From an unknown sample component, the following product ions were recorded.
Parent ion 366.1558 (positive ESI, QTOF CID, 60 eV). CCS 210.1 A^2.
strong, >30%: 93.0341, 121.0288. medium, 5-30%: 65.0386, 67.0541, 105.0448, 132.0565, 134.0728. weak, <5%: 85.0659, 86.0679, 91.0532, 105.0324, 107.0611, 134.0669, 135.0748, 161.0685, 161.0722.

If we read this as [M+H]+, the neutral should be 366.1558 - 1.0073 = 365.1485 Da.
Formula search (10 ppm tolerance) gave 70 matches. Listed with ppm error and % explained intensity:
C19H19N5O3 -0.7 ppm, 99%
C14H20ClN9O +1.6 ppm, 99%
C13H20N9O2P +2.1 ppm, 99%
C14H19F4N5O2 +2.8 ppm, 99%
Equal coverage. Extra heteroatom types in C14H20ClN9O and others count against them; C19H19N5O3 stands (-0.7 ppm, RDBE 13).
Major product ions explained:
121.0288 C7H5O2+, loss of C12H15N5O
93.0341 C6H5O+, loss of C13H15N5O2
85.0659 C5H9O+, loss of C14H11N5O2
67.0541 C5H7+, loss of C14H13N5O3
65.0386 C5H5+, loss of C14H15N5O3
Each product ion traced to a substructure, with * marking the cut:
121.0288 *Oc1ccc(C(*)=O)cc1
93.0341 *Oc1ccc(*)cc1
85.0659 *CC1CCCO1
Conclusion: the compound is O=C(Nc1ccc(-n2cnnn2)cc1)c1ccc(OCC2CCCO2)cc1, formula C19H19N5O3.
